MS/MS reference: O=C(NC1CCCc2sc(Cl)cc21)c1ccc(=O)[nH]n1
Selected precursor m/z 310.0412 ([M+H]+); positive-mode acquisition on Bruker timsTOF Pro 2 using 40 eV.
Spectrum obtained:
<x>79.029 80.013 91.055 95.024 97.040 123.019 135.027 136.034 140.046 141.042 171.003 186.013</x>
<rel>3 86 2 5 26 11 18 31 100 2 44 3</rel>
<label>"C4H3N2+" "C4H2NO+" "" "C4H3N2O+" "C4H5N2O+" "C5H3N2O2+" "C8H7S+" "C8H8S+" "C5H6N3O2+" "" "C8H8ClS+" "C9H4N3S+"</label>
Ion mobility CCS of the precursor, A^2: 254.1
